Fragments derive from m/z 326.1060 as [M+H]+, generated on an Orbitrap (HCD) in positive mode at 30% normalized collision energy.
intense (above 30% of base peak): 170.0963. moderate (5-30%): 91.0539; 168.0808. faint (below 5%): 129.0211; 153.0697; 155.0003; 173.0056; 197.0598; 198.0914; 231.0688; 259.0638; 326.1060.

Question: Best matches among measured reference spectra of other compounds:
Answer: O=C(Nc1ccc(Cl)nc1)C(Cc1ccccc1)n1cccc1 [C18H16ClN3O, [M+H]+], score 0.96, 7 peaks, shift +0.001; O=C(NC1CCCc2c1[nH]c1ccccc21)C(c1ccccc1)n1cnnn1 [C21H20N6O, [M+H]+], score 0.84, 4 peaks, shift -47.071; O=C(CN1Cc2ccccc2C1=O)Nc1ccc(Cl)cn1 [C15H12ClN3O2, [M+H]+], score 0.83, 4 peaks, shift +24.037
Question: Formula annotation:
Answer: C18H16ClN3O
Question: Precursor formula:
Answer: C18H17ClN3O+
Question: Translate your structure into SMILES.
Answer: O=C(Nc1ccc(Cl)cn1)C(Cc1ccccc1)n1cccc1
